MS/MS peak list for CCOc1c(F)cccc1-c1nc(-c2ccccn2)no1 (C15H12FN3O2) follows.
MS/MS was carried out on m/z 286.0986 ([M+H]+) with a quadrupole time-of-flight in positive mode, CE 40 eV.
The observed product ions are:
78.0345 4 | 83.0296 14 | 91.0548 4 | 109.0454 3 | 111.0245 11 | 120.0560 5 | 121.0412 3 | 139.0195 100
139.0561 4 | 149.0400 4
